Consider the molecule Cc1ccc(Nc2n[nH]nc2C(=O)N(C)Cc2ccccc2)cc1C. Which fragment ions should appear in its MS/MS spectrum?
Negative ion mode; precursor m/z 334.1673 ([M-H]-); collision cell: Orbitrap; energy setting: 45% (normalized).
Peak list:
[145.0765:100]
[334.1674:17] "C19H20N5O-"
[120.0813:13] "C8H10N-"
[130.0656:12] "C9H8N-"
[185.0715:11]
[42.0093:7]
[184.0636:7]
[85.0401:5]
[41.0028:5] "C2HO-"
[118.0658:3] "C8H8N-"
[83.0245:3]
[102.0343:3] "C7H4N-"
